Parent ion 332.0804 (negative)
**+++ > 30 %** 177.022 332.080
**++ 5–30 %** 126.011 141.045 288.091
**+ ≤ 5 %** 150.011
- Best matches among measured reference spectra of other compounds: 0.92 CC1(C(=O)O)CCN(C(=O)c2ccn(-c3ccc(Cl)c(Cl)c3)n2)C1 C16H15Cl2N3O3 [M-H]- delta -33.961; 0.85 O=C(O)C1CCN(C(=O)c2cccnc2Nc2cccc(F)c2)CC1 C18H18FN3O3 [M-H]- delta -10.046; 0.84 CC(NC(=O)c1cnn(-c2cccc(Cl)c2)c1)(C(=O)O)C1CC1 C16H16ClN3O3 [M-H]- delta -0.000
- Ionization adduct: [M-H]-
- So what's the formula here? C16H16ClN3O3
- Which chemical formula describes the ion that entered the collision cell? C16H15ClN3O3-
- Determine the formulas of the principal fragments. 288.091 C15H15ClN3O-; 177.022 C9H6ClN2-; 141.045 C9H5N2-
- Compute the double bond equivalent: 10
- Proposed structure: CC1(C(=O)O)CCN(C(=O)c2ccn(-c3cccc(Cl)c3)n2)C1
- Name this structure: 1-[1-(3-chlorophenyl)-1H-pyrazole-3-carbonyl]-3-methylpyrrolidine-3-carboxylic acid
- MS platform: Bruker timsTOF Pro 2
- Which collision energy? 20/40/60 eV combined
- CCS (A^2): 191.2
